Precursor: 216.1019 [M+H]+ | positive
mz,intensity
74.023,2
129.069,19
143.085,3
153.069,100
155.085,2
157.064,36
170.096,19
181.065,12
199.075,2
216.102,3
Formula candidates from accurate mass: C13H13NO2 (0.0 ppm), C5H15ClFN5O (-1.4 ppm), C6H13N7S (-3.2 ppm), C8H14ClN5 (+4.0 ppm), C8H16F3NS (-4.3 ppm). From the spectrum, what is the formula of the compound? C13H13NO2. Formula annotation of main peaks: 181.065 C13H9O+; 170.096 C12H12N+; 153.069 C12H9+; 129.069 C10H9+. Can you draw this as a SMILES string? NC(Cc1cccc2ccccc12)C(=O)O. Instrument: Orbitrap ID-X. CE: NCE 30%.
